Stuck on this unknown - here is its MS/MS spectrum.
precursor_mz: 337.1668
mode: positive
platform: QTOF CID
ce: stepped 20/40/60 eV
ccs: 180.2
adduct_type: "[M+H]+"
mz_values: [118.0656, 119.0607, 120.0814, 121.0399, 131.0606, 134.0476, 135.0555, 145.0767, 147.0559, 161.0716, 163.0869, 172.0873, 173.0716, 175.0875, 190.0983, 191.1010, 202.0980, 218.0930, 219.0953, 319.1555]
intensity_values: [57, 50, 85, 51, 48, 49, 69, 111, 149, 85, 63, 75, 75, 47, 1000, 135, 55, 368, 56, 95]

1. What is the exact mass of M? 336.1586
2. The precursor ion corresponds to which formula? C19H21N4O2+
3. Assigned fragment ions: 319.1555 C19H19N4O+; 218.0930 C11H12N3O2+; 190.0983 C10H12N3O+; 147.0559 C8H7N2O+; 145.0767 C9H9N2+
4. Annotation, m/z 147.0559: C8H7N2O+
5. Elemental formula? C19H20N4O2
6. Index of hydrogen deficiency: 12
7. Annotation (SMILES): CC1CN(c2ncccc2C(=O)N2CCc3ccccc32)CC(=O)N1
